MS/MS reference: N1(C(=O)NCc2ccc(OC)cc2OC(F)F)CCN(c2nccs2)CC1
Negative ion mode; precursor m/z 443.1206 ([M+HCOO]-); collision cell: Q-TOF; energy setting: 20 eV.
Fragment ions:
168.0599 [18]
168.0651 [2]
347.1181 [37]
397.1155 [100]
